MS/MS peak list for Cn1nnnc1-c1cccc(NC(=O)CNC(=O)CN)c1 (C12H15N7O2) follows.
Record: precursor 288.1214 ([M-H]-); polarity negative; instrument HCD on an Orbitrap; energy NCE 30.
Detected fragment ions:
peaks = [(83.025, 18), (113.035, 98), (117.045, 8), (131.048, 55), (146.072, 62), (158.035, 52), (174.078, 90), (203.093, 100), (231.098, 60), (288.120, 20)]
